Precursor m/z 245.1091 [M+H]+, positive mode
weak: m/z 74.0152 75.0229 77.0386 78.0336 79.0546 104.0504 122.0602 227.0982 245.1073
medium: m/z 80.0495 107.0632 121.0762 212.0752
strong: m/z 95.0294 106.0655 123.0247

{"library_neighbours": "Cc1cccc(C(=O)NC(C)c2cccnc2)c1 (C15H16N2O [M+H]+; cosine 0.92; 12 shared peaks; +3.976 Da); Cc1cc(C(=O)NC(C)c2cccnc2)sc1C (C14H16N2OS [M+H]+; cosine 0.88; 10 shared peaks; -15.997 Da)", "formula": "C14H13FN2O", "fragments": "123.0247 C7H4FO+; 106.0655 C7H8N+; 95.0294 C6H4F+", "groups": "amide; benzene ring; pyridine; aryl fluoride", "smiles": "CC(NC(=O)c1ccc(F)cc1)c1cccnc1", "instrument": "Bruker timsTOF Pro 2", "collision_energy": "40 eV", "ccs": "160.6"}
